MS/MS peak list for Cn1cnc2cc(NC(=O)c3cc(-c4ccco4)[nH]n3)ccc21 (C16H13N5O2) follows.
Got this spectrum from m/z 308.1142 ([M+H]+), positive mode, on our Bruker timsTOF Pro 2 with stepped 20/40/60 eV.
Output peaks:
80.050 66
105.045 53 C6H5N2+
106.029 115
107.061 76 C6H7N2+
131.061 49 C8H7N2+
132.056 32 C7H6N3+
133.040 152 C7H5N2O+
133.064 46
135.055 25 C7H7N2O+
146.072 51 C8H8N3+
147.079 51
148.088 439 C8H10N3+
159.043 25
161.035 136 C8H5N2O2+
174.067 589 C9H8N3O+
308.115 999 C16H14N5O2+
Ion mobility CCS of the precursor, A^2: 177.1
